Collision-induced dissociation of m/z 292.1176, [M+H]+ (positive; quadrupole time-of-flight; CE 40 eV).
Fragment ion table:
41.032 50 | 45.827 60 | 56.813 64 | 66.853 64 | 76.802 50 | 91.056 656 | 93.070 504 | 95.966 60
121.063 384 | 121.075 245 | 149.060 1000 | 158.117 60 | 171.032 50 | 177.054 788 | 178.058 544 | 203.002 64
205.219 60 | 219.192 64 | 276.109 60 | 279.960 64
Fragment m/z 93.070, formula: C7H9+. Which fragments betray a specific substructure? 91.056 = benzyl/tropylium. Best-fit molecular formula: C15H17NO5. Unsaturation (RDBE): 8. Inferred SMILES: O=C(NC(C(=O)O)c1ccc2c(c1)CCO2)C1CCCO1.
